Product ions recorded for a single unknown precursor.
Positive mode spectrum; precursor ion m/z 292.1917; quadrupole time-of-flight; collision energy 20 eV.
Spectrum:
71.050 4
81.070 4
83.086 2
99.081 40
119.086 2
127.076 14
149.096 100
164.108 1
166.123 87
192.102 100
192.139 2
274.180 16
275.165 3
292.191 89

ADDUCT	[M+H]+
FORMULA	C17H25NO3
SMILES	COc1cc(CCNC(=O)C2CCCOC2C)ccc1C
NAME	N-[2-(3-methoxy-4-methylphenyl)ethyl]-2-methyloxane-3-carboxamide
